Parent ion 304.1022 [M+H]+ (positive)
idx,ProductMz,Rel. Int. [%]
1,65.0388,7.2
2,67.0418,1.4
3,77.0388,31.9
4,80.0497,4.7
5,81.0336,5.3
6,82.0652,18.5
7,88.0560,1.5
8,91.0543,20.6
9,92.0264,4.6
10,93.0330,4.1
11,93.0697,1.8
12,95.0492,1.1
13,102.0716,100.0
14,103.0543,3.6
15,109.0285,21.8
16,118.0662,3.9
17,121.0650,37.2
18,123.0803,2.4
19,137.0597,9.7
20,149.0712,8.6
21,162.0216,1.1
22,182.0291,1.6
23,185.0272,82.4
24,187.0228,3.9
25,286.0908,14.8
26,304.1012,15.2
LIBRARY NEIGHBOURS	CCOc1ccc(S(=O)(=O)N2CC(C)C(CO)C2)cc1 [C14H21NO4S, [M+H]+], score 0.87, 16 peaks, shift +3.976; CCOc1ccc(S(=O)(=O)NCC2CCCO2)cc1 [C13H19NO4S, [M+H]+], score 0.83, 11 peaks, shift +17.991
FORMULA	C13H18FNO4S
DIAGNOSTIC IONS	77.0388 = phenyl
SMILES	CCOc1ccc(S(=O)(=O)N2CC(F)CC2CO)cc1
INSTRUMENT	Bruker timsTOF Pro 2
COLLISION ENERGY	stepped 20/40/60 eV
CCS	164.1
